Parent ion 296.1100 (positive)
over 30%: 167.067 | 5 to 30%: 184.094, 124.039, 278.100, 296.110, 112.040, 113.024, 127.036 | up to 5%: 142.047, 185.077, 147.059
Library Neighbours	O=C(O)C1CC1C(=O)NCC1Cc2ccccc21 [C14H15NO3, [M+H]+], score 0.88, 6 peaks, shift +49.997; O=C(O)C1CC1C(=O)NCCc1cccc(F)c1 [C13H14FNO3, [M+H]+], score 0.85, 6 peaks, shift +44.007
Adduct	[M+H]+
Candidate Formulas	C15H15F2NO3 (+2.5 ppm), C13H12F3N5 (-6.0 ppm), C12H22ClNO3S (+6.2 ppm), C10H18FN3O4S (+8.5 ppm); 32 CHNOPSFCl formulas within 10 ppm
Formula	C15H15F2NO3
Fragments	184.094 C10H12F2N+, 167.067 C10H9F2+, 124.039 C6H6NO2+
Smiles	O=C(O)C1CC1C(=O)NC(c1cc(F)ccc1F)C1CC1
Instrument	Bruker timsTOF Pro 2
Collision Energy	20 eV
Ccs	167.9
